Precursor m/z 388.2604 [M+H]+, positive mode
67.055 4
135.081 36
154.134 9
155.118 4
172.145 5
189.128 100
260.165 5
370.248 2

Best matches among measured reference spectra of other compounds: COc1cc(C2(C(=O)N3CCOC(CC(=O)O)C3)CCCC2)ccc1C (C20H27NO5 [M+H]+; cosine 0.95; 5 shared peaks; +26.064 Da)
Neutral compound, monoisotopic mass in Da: 387.2522
Which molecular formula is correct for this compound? C22H33N3O3
Report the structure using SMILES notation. COc1cc(C2(C(=O)N3CCCC(C(=O)NCCN)C3)CCCC2)ccc1C
Instrument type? Bruker timsTOF Pro 2
Energy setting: 40 eV
CCS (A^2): 191.4
